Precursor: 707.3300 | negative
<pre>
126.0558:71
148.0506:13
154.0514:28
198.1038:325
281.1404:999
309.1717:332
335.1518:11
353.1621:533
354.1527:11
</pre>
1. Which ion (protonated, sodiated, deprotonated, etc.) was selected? [2M-H]-
2. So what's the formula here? C19H22N4O3
3. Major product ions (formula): 353.1621 C19H21N4O3-; 309.1717 C18H21N4O-; 281.1404 C16H17N4O-; 198.1038 C12H12N3-; 126.0558 C6H8NO2-
4. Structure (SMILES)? C1(C(=O)O)CCCN1CC(=O)Nc1cc(C2CC2)nn1-c1ccccc1
5. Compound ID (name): 1-{[(3-cyclopropyl-1-phenyl-1H-pyrazol-5-yl)carbamoyl]methyl}pyrrolidine-2-carboxylic acid
6. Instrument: Bruker timsTOF Pro 2
7. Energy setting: 60 eV
8. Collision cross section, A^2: 261.6
